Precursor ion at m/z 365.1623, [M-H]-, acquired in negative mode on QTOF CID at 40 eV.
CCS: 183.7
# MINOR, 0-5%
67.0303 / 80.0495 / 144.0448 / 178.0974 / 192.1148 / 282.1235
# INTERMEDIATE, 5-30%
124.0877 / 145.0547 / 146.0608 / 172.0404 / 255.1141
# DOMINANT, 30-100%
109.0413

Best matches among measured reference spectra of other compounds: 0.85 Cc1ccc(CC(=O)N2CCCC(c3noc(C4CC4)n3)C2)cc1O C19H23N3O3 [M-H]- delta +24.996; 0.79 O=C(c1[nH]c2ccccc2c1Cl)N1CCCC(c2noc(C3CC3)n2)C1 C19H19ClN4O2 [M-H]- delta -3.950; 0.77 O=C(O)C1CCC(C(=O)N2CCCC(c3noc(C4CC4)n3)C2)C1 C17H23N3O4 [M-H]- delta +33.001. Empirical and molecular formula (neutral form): C20H22N4O3. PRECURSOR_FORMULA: C20H21N4O3-. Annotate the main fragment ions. 282.1235 C16H16N3O2-, 255.1141 C15H15N2O2-, 172.0404 C10H6NO2-, 146.0608 C9H8NO-, 144.0448 C9H6NO-, 124.0877 C6H10N3-, 109.0413 C5H5N2O-, 80.0495 C5H6N-. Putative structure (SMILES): O=C1Cc2ccc(CC(=O)N3CCCC(c4noc(C5CC5)n4)C3)cc2N1. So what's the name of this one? 6-{2-[3-(5-cyclopropyl-1,2,4-oxadiazol-3-yl)piperidin-1-yl]-2-oxoethyl}-2,3-dihydro-1H-indol-2-one.
